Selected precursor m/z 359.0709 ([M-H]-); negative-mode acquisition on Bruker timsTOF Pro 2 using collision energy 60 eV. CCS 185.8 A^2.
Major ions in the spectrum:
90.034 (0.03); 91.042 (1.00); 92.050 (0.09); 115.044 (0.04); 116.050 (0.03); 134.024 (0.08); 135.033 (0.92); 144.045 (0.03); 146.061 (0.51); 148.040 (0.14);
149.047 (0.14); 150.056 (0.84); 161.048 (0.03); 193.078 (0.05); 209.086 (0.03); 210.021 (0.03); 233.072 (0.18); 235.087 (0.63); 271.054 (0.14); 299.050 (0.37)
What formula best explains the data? C17H16N2O5S. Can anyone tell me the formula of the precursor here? C17H15N2O5S-. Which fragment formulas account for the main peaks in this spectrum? 299.050 C15H11N2O3S-; 271.054 C14H11N2O2S-; 150.056 C8H8NO2-; 148.040 C8H6NO2-; 146.061 C9H8NO-; 135.033 C7H5NO2-; 134.024 C7H4NO2-; 92.050 C6H6N-. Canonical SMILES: O=C(OC)c1cccc(NS(=O)(=O)c2ccc3c(c2)CCC(=O)N3)c1.
